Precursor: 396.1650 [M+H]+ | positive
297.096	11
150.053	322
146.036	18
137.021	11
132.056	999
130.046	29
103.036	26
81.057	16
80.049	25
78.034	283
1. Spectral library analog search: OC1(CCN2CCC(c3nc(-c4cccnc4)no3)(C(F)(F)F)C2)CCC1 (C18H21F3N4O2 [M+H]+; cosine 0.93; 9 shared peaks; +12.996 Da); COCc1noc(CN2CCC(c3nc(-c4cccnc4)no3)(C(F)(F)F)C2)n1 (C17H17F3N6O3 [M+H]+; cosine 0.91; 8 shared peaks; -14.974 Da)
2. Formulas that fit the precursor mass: C18H20F3N5O2 (+2.1 ppm), C16H25N7OS2 (+3.9 ppm), C21H19F2N5O (+5.0 ppm), C17H24F3NO6 (+5.4 ppm); 105 CHNOPSFCl formulas within 10 ppm
3. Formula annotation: C18H20F3N5O2
4. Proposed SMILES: CN(C(=O)CN1CCC(c2nc(-c3ccncc3)no2)(C(F)(F)F)C1)C1CC1
5. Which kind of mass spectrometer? Bruker timsTOF Pro 2
6. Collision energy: 60 eV
7. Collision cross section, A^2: 192.3
